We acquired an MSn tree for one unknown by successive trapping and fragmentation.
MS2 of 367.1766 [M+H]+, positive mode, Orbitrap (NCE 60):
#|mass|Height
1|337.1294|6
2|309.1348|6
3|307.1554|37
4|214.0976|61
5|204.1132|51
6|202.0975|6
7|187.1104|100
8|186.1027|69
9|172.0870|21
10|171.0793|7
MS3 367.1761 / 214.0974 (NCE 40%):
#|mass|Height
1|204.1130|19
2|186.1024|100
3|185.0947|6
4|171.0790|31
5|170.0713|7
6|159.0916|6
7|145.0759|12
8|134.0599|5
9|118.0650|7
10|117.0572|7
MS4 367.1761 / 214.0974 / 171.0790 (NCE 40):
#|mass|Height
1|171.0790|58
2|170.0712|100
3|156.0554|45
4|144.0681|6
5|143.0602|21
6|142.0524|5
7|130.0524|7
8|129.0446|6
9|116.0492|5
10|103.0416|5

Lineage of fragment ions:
C20H23N4O3+, minus C8H11NO2 gives C12H12N3O+, minus C2H3O gives C10H9N3+
What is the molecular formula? C20H22N4O3. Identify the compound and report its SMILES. COc1ccc(OC)c(NC(=O)c2c3c(nc4c2c(C)nn4C)CCC3)c1.
